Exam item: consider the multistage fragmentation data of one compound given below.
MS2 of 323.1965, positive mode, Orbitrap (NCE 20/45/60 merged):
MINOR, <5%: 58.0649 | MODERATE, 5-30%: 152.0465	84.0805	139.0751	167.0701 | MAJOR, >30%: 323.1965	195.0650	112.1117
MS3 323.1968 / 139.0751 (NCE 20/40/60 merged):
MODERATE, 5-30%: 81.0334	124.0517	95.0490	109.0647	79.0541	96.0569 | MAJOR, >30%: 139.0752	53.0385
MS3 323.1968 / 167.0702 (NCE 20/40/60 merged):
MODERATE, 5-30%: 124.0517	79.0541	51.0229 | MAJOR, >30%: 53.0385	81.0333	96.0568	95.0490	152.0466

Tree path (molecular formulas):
C17H27N2O4+, minus C9H16N2O2 gives C8H11O2+
C17H27N2O4+, minus C8H16N2O gives C9H11O3+
- Which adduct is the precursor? [M+H]+
- Give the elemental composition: C17H26N2O4
- Write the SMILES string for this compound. CCN1CCCC1CNC(=O)c1cc(OC)c(OC)c(OC)c1
